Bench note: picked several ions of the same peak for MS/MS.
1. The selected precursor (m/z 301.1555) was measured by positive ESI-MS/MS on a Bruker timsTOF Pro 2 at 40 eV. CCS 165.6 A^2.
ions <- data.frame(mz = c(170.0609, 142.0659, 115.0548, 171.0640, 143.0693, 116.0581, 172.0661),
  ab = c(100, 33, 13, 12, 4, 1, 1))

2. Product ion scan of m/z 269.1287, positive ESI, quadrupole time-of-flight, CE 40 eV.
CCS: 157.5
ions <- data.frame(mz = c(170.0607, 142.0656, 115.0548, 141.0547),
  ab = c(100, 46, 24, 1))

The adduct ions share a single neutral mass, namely 300.1482 from 301.1555 as [M+H]+, 300.1476 from 269.1287 as [M+H-CH3OH]+.
Anyone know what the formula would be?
C17H20N2O3
Propose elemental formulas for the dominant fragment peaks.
from the [M+H-CH3OH]+ precursor, 170.0607 C11H8NO+; 142.0656 C10H8N+
SMILES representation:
COC(=O)C(C)(C)N(C)C(=O)c1cccc2ccc(C)nc12
